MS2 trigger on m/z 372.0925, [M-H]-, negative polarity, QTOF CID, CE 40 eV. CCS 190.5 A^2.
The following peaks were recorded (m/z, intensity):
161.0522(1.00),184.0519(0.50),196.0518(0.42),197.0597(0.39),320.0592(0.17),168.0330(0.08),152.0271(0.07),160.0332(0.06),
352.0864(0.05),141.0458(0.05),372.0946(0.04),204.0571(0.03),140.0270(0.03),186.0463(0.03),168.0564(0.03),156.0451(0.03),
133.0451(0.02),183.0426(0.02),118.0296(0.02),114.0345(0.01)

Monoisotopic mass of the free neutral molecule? 373.0993. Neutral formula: C19H17ClFN3O2. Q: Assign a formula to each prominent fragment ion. 352.0864 C19H15ClN3O2-, 320.0592 C18H11ClN3O-, 196.0518 C11H6N3O-, 184.0519 C10H6N3O-, 161.0522 C9H6FN2-, 152.0271 C8H7ClN-, 141.0458 C9H5N2-, 140.0270 C7H7ClN-. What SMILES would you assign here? COC(CNC(=O)c1c[nH]nc1-c1ccccc1F)c1cccc(Cl)c1.
